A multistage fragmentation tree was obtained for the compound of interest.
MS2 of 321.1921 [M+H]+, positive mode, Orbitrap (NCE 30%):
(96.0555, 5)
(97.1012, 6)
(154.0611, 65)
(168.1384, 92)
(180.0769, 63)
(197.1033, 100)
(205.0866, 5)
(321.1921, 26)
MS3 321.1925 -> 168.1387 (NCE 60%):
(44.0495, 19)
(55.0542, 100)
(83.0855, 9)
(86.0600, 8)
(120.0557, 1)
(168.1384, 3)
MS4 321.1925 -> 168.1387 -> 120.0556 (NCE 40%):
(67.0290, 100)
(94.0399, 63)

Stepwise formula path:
C16H25N4O3+ -(C6H7N3O2)-> C10H18NO+
Q: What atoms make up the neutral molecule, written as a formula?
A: C16H24N4O3
Q: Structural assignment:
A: COC(=O)c1nccc(NCCNC(=O)CC2CCCCC2)n1
